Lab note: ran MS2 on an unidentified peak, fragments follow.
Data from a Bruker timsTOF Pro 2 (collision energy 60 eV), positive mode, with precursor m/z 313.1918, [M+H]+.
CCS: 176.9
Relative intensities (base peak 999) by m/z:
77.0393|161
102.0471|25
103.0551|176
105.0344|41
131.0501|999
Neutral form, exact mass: 312.1838. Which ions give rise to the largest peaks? 131.0501 C9H7O+; 105.0344 C7H5O+; 103.0551 C8H7+; 77.0393 C6H5+. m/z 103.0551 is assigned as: C8H7+. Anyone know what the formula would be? C19H24N2O2. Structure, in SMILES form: CC1CN(C(=O)C2CC2)CCC1NCc1cc2ccccc2o1.
